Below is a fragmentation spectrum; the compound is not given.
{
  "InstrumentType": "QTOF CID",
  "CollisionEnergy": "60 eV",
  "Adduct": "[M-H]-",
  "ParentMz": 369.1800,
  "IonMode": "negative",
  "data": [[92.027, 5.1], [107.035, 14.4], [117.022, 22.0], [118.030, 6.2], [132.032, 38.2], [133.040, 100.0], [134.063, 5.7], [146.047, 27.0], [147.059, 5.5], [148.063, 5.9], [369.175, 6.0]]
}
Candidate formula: C17H22N8O2. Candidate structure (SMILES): N1(CCOC)C(=O)CC(CNc2ncnc3[nH]ncc23)C1c1cnn(C)c1.
